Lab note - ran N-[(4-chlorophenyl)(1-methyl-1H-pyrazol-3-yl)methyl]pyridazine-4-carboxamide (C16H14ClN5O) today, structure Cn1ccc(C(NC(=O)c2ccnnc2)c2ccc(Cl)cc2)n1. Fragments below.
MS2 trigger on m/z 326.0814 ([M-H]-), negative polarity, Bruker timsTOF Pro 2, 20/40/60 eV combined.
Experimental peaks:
79.031  47
106.041  6
111.001  5
135.996  12
166.006  3
231.021  10
246.044  30
255.069  6
326.081  100
